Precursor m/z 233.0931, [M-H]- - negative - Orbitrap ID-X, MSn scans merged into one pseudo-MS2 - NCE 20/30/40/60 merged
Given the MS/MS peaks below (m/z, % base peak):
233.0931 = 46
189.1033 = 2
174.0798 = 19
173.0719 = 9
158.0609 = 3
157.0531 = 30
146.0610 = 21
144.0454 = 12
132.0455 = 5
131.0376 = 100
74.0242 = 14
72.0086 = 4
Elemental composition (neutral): C12H14N2O3. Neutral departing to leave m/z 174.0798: C2H3O2. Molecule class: Organoheterocyclic compounds / Indoles and derivatives. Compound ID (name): 5-Methoxy-dl-tryptophan. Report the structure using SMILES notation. COc1ccc2[nH]cc(CC(N)C(=O)O)c2c1.
